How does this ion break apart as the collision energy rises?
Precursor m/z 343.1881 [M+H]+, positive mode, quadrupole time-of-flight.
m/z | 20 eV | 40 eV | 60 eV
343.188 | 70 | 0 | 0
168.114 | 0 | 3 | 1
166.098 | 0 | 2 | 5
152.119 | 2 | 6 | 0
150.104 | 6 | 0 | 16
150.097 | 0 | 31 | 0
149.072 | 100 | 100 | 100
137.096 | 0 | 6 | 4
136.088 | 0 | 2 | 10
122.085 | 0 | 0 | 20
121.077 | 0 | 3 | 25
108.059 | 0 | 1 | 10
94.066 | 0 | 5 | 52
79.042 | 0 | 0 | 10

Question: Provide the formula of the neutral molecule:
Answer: C17H22N6O2
Question: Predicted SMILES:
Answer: N(C)(C)c1ccc(C(=O)NC2CCCN(c3ccnn3C)C2=O)cn1
